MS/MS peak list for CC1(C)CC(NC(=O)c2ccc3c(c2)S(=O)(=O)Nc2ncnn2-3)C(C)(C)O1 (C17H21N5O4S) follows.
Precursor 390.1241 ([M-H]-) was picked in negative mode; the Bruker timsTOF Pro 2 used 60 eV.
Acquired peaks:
small peaks [up to 5%]: 75.024 [C6H3-], 118.029 [C7H4NO-], 122.007, 130.041, 184.040, 212.057 [C10H6N5O-], 244.135 [C15H18NO2-], 252.089 [C13H10N5O-], 266.105 [C14H12N5O-]
mid-size peaks [5 to 30%]: 182.048 [C9H4N5-], 200.058 [C9H6N5O-], 302.150, 326.162 [C17H20N5O2-]
big peaks [over 30%]: 156.044, 157.052 [C8H5N4-], 254.105 [C13H12N5O-]
CCS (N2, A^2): 197.8
